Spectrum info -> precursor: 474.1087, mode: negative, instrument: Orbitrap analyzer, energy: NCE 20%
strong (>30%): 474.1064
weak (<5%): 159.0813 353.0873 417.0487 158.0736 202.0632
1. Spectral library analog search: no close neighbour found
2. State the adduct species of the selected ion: [M-H]-
3. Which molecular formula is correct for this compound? C18H23F2N5O4S2
4. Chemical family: Thioethers / Aryl thioethers
5. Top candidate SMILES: c1(F)cccc(CSc2nc(NC(C)C(O)CO)cc(NS(=O)(=O)N3CCC3)n2)c1F
